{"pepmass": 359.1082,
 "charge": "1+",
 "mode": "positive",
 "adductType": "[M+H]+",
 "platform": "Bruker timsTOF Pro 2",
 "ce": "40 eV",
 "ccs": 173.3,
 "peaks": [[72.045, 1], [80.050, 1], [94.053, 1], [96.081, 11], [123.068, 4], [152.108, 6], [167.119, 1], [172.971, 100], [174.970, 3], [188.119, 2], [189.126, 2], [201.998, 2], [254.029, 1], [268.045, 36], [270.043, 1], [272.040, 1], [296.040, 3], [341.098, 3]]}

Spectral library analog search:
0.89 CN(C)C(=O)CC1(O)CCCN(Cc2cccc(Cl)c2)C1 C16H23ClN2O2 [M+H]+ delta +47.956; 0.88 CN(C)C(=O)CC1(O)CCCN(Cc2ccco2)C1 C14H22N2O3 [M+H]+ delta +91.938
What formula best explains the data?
C14H23BrN4O2
Write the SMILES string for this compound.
C(C(=O)N(C)C)C1(O)CCCN(Cc2nn(C)cc2Br)C1
